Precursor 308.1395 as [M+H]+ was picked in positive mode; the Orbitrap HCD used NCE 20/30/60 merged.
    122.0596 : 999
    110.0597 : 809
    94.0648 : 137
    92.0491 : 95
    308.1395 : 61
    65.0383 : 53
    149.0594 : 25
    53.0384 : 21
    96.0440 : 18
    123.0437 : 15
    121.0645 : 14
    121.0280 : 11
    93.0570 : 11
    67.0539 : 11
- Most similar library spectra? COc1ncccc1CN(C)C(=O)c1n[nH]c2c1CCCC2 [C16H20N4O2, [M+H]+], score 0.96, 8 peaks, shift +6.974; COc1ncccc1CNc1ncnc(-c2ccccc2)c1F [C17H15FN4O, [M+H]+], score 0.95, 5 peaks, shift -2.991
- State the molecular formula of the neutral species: C18H17N3O2
- Present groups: amide, methoxy, benzene ring, pyridine
- Compound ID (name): N-[(2-METHOXYPYRIDIN-3-YL)METHYL]-N-METHYLISOQUINOLINE-1-CARBOXAMIDE
- Structural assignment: COc1ncccc1CN(C)C(=O)c1nccc2ccccc12
